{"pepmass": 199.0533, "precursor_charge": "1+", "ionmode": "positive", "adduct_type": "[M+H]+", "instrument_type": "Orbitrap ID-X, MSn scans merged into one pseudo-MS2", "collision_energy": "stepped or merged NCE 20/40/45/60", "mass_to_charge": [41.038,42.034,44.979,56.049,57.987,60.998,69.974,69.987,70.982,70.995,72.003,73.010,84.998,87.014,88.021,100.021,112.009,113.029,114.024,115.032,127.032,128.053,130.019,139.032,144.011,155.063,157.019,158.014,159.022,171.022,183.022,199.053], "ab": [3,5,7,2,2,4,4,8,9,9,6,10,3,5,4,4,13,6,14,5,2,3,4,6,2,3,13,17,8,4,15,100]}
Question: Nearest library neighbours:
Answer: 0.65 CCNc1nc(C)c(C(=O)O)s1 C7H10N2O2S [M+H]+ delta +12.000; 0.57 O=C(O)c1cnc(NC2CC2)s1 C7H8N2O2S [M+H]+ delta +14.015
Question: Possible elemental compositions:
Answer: C7H12ClFO3 (+0.6 ppm), C8H10N2O2S (-1.4 ppm), C6H12FO4P (+1.5 ppm), C16H6 (-4.7 ppm); 7 CHNOPSFCl formulas within 5 ppm
Question: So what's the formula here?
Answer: C8H10N2O2S
Question: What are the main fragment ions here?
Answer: 183.022 C7H7N2O2S+, 159.022 C5H7N2O2S+, 158.014 C5H6N2O2S+, 114.024 C4H6N2S+, 112.009 C4H4N2S+
Question: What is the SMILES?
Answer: Cc1nc(NC2CC2)sc1C(=O)O
